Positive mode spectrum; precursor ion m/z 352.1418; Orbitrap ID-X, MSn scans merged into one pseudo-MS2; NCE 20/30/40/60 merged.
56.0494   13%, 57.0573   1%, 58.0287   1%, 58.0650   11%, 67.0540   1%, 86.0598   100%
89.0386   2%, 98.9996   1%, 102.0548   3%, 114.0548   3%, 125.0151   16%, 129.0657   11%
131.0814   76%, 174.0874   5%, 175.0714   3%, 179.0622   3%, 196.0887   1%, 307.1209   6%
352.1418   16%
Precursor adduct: [M+H]+. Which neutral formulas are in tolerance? C15H24ClF2N3S (-0.7 ppm), C11H23F2NO9 (+1.2 ppm), C17H22ClN3O3 (-1.3 ppm), C17H25Cl2F2N (+3.7 ppm); 31 CHNOPSFCl formulas within 5 ppm. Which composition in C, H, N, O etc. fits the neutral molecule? C17H22ClN3O3. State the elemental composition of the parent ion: C17H23ClN3O3+. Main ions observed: 131.0814 C5H11N2O2+; 129.0657 C5H9N2O2+; 125.0151 C7H6Cl+; 86.0598 C4H8NO+; 56.0494 C3H6N+. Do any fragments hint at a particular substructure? 125.0151 = chlorobenzyl. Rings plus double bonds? 8. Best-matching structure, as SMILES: C1CN(C(=O)NCC2(c3ccc(Cl)cc3)CCC2)CC(C(N)=O)O1.
